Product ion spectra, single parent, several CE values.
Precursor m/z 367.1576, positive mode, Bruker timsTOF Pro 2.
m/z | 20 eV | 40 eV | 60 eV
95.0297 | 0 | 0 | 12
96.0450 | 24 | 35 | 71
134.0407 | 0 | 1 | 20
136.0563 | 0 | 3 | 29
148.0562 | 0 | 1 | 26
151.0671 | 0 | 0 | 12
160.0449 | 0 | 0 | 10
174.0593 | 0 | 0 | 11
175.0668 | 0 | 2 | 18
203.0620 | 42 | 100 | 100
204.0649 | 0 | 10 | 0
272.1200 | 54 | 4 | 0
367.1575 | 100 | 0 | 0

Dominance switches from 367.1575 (C20H20FN4O2+) to 203.0620 (C11H8FN2O+) across the collision energy range.
How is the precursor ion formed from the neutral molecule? [M+H]+. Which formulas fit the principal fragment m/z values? 272.1200 C15H15FN3O+, 203.0620 C11H8FN2O+, 175.0668 C10H8FN2+, 174.0593 C10H7FN2+, 160.0449 C9H5FN2+, 96.0450 C5H6NO+, 95.0297 C6H4F+. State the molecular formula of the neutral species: C20H19FN4O2. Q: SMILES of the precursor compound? C1CN(C(=O)c2cnn(-c3ccc(F)cc3)c2C)CC1Oc1cccnc1. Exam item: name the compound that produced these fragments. 3-({1-[1-(4-fluorophenyl)-5-methyl-1H-pyrazole-4-carbonyl]pyrrolidin-3-yl}oxy)pyridine.
